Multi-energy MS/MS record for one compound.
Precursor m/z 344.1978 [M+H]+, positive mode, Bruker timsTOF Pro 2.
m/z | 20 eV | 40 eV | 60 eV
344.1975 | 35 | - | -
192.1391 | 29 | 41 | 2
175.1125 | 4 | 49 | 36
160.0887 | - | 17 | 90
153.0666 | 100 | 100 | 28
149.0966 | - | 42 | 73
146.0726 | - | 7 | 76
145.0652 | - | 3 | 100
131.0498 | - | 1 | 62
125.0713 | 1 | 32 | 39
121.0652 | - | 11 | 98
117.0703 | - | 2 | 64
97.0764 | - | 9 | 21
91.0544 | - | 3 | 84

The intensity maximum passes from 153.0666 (C7H9N2O2+) at low energy to 145.0652 (C10H9O+) at high energy.
1. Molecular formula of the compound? C19H25N3O3
2. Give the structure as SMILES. COc1ccc2c(c1)CC(C)N(C(=O)CCCc1nc(C)no1)C2C
